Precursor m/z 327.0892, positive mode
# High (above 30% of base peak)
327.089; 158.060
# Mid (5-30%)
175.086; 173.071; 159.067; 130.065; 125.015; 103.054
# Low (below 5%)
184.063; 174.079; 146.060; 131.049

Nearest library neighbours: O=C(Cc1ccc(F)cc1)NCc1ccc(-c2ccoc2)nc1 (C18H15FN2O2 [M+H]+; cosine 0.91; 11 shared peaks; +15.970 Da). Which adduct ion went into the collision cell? [M+H]+. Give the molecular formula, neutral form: C18H15ClN2O2. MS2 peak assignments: 175.086 C10H11N2O+; 173.071 C10H9N2O+; 158.060 C10H8NO+; 130.065 C9H8N+; 125.015 C7H6Cl+; 103.054 C8H7+. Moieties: amide, benzene ring, pyridine, furan, aryl chloride. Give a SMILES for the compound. O=C(Cc1ccccc1Cl)NCc1cncc(-c2ccco2)c1. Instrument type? Orbitrap ID-X, MSn scans merged into one pseudo-MS2. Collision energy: NCE 15/20/40/60 merged.
